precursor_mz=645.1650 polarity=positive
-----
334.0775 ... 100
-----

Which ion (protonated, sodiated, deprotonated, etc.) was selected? [2M+Na]+
Which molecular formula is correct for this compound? C14H12F3N3O2
double_bond_equivalents: 9
MS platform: Bruker timsTOF Pro 2
Which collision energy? 20/40/60 eV combined
Collision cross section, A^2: 249.7
